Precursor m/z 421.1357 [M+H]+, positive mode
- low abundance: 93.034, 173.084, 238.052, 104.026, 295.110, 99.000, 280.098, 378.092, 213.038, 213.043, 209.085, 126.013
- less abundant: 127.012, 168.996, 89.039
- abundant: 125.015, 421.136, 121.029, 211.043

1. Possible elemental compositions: C24H18F2N2O3 (-0.3 ppm), C21H25ClN2O3S (+2.3 ppm), C27H17FN2O2 (+2.4 ppm); 217 CHNOPSFCl formulas within 10 ppm
2. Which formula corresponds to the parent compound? C21H25ClN2O3S
3. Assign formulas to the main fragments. 238.052 C11H12NO3S+; 211.043 C10H11O3S+; 168.996 C7H5O3S+; 125.015 C7H6Cl+; 89.039 C7H5+
4. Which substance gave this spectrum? 1-[(3-chlorophenyl)methyl]-4-[4-(propane-2-sulfonyl)benzoyl]piperazine
5. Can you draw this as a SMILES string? CC(C)S(=O)(=O)c1ccc(C(=O)N2CCN(Cc3cccc(Cl)c3)CC2)cc1
6. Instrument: Bruker timsTOF Pro 2
7. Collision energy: 20/40/60 eV combined
8. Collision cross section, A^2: 215.3
